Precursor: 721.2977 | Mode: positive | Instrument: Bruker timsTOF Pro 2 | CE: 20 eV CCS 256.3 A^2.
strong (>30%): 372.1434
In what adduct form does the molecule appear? [2M+Na]+. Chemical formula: C19H19N5O2.
